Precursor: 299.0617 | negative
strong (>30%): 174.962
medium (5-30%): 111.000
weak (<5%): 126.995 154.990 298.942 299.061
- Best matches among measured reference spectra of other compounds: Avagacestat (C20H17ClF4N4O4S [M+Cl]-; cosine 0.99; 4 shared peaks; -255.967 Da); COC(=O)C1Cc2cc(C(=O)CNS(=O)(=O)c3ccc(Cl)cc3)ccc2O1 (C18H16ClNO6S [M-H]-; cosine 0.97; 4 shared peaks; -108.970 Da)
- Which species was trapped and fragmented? [M-H]-
- Molecular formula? C13H17ClN2O2S
- Any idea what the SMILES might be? c1cc(S(=O)(=O)NN=C2CCCCCC2)ccc1Cl
- Instrument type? Orbitrap ID-X
- Which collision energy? stepped or merged NCE 15/20/60
